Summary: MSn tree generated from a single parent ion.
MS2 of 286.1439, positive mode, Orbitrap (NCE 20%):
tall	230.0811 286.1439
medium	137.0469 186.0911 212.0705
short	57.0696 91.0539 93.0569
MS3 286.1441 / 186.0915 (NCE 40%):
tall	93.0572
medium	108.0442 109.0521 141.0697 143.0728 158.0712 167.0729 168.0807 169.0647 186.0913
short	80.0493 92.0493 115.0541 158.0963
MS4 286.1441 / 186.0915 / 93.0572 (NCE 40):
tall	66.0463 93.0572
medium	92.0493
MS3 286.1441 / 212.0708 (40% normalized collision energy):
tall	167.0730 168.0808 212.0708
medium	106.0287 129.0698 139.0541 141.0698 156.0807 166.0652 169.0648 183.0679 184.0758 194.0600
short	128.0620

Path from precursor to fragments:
C17H20NO3+, minus C5H8O2 gives C12H12NO+, minus C6H5O gives C6H7N+
C17H20NO3+, minus C4H10O gives C13H10NO2+
Question: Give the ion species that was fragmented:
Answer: [M+H]+
Question: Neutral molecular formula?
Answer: C17H19NO3
Question: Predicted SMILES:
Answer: CCCCNc1cc(C(=O)O)ccc1Oc1ccccc1
